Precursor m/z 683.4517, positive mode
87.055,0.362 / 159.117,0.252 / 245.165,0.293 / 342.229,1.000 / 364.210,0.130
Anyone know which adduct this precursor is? [2M+H]+
Monoisotopic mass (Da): 341.2216
Which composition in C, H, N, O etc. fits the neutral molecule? C19H27N5O
Major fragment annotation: 342.229 C19H28N5O+; 245.165 C15H21N2O+; 87.055 C3H7N2O+
Connectivity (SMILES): CCc1nncn1CCNC(=O)NC(C)c1ccc2c(c1)CCCC2
Which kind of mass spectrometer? Bruker timsTOF Pro 2
CE: stepped 20/40/60 eV
CCS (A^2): 261.9
